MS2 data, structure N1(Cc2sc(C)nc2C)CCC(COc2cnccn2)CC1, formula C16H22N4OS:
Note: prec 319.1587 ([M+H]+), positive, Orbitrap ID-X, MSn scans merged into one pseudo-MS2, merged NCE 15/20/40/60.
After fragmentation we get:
peak_list = [(126.037,100,"C6H8NS+"),(98.096,40,"C6H12N+"),(44.979,38),(85.010,36),(223.126,32,"C12H19N2S+"),(319.158,19,"C16H23N4OS+"),(58.995,10),(194.129,7,"C10H16N3O+"),(41.039,5,"C3H5+")]
